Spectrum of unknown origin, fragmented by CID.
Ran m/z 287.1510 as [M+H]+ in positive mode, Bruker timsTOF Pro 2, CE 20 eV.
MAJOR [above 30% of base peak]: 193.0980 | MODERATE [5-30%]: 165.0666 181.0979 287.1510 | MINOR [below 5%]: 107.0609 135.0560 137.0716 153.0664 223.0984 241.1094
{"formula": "C15H18N4O2", "smiles": "CCOC(=O)c1cccnc1N(C)CCc1cnccn1"}
